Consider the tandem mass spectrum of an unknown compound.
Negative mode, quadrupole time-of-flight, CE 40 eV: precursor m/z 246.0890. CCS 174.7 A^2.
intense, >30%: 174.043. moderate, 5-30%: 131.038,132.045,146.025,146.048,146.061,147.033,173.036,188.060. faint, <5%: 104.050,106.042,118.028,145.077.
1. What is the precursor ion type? [M-H]-
2. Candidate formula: C12H13N3O3
3. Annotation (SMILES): CNC(=O)Cc1noc(-c2cccc(O)c2C)n1
